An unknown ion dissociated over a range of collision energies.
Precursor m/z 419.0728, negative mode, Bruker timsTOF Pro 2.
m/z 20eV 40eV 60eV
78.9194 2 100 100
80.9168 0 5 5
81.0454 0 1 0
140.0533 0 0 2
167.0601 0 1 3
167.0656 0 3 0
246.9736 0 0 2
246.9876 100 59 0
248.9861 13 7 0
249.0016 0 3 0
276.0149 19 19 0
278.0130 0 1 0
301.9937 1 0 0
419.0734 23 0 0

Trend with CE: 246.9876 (C11H8BrN2-) dominant early, 78.9194 (Br-) dominant late.
ADDUCT: [M-H]-
FRAGMENTS: 276.0149 C12H11BrN3-; 246.9876 C11H8BrN2-; 78.9194 Br-
FORMULA: C18H21BrN4O3
SMILES: COC(=O)CCCNC(=O)N1CCc2[nH]cnc2C1c1ccc(Br)cc1
NAME: methyl 4-{[4-(4-bromophenyl)-1H,4H,5H,6H,7H-imidazo[4,5-c]pyridine-5-carbonyl]amino}butanoate
